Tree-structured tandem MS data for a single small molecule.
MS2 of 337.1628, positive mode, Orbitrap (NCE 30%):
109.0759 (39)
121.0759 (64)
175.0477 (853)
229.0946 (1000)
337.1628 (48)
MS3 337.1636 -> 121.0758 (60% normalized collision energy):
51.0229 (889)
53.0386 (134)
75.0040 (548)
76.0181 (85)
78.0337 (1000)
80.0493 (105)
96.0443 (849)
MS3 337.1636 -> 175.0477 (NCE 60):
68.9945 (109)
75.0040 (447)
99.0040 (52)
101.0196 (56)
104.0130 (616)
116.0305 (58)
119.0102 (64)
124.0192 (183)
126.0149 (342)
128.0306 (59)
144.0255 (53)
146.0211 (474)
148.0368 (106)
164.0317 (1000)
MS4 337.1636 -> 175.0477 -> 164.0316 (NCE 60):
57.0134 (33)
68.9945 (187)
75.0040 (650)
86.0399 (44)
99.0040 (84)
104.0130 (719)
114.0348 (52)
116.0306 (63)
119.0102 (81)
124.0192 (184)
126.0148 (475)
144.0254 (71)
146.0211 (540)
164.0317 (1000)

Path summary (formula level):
C17H20F3N4+ -(C10H11F3N2)-> C7H9N2+
C17H20F3N4+ -(C10H14N2)-> C7H6F3N2+
adduct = [M+H]+
formula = C17H19F3N4
smiles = CN(c1ccccn1)C1CCN(c2ccc(C(F)(F)F)cn2)CC1
